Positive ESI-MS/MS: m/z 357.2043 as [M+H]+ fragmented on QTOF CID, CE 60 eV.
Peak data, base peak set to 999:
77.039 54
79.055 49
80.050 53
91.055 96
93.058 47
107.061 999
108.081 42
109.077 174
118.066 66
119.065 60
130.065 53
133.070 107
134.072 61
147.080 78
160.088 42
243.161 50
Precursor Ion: C18H25N6O2+
Fragments: 134.072 C7H8N3+, 118.066 C8H8N+, 109.077 C6H9N2+, 107.061 C6H7N2+, 91.055 C7H7+
Formula: C18H24N6O2
Smiles: COCc1n[nH]c(C2CN(C(=O)c3cc(C)nc(C)n3)CC2C2CC2)n1
